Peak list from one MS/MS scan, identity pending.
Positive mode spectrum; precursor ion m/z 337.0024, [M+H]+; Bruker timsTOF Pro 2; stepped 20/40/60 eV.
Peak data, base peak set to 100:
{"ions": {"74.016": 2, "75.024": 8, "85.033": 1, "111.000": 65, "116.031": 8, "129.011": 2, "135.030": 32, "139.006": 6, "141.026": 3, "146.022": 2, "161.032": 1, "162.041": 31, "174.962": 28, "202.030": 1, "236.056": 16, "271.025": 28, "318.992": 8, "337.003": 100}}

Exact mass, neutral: 335.9947. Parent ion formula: C12H9ClF3N2O2S+. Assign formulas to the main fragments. 318.992 C12H7ClF3N2OS+; 174.962 C6H4ClO2S+. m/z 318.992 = C12H7ClF3N2OS+. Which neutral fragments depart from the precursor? H2O (water) to 318.992. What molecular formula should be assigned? C12H8ClF3N2O2S. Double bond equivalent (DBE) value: 8. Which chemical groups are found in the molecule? aniline nitrogen, sulfonamide, benzene ring, pyridine, trifluoromethyl, aryl chloride. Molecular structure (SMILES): FC(F)(F)c1ccnc(NS(=O)(=O)c2ccc(Cl)cc2)c1.
